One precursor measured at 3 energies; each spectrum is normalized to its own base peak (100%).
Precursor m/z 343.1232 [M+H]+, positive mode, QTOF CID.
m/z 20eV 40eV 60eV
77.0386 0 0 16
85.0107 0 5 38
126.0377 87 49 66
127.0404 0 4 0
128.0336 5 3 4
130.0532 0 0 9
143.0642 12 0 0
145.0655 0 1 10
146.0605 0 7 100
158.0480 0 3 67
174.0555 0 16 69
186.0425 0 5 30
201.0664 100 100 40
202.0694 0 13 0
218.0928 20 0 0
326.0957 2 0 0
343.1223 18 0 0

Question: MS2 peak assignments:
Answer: 218.0928 C11H12N3O2+, 201.0664 C11H9N2O2+, 186.0425 C10H6N2O2+, 158.0480 C9H6N2O+, 143.0642 C6H11N2S+, 126.0377 C6H8NS+, 77.0386 C6H5+
Question: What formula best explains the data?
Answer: C17H18N4O2S
Question: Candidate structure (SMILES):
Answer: c1cc(OC)ccc1-c1n[nH]cc1C(=O)NC(C)c1csc(C)n1
